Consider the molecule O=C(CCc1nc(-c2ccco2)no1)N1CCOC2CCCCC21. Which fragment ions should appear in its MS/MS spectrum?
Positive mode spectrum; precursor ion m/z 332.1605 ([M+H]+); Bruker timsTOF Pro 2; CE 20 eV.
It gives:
Small peaks, <5%: m/z 120.045 [C7H6NO+] 234.087 [C11H12N3O3+]
Mid-size peaks, 5-30%: m/z 126.055 [C6H8NO2+] 142.123 [C8H16NO+] 163.050 [C8H7N2O2+] 191.046 [C9H7N2O3+] 332.161 [C17H22N3O4+]
Big peaks, >30%: m/z 224.128
